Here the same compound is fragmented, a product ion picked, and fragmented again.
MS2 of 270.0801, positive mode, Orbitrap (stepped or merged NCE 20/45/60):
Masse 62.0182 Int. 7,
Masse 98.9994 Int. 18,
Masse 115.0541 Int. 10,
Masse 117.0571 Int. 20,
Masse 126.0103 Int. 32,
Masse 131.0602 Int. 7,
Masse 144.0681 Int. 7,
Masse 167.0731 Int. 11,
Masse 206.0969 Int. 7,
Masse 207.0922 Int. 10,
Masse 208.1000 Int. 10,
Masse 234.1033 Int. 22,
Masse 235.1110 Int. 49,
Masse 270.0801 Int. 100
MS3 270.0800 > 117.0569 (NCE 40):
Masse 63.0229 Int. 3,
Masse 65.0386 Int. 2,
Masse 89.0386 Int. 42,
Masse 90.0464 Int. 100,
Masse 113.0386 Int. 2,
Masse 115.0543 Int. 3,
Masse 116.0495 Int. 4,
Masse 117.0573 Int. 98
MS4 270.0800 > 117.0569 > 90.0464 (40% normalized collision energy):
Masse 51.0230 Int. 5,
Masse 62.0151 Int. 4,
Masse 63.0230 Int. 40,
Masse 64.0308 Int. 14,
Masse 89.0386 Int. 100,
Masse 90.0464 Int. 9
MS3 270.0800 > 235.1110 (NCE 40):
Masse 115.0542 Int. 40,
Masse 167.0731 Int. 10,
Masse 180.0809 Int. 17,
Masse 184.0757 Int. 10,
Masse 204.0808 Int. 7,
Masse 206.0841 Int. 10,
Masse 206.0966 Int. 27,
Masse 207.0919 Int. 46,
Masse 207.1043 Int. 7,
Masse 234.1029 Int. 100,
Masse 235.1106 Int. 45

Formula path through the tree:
C15H13ClN3+ -(Cl)-> C15H13N3+
- Which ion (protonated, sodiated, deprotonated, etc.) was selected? [M+H]+
- What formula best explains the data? C15H12ClN3
- Candidate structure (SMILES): Clc1ccc(Nc2cccc(-c3cn[nH]c3)c2)cc1
- Which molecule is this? GKI-1
